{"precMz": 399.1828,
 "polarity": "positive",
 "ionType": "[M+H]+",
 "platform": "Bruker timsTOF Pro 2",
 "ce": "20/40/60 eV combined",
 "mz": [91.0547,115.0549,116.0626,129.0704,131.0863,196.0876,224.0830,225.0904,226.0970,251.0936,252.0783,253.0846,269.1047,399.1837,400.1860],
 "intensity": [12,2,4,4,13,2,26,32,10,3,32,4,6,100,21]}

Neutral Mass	398.1743
Precursor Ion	C24H23N4O2+
Diagnostic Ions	91.0547 = benzyl/tropylium
Formula	C24H22N4O2
Rdbe	16
Smiles	Cn1c(=O)[nH]c2ncc(-c3cccc(C(=O)NCC4CC4c4ccccc4)c3)cc21
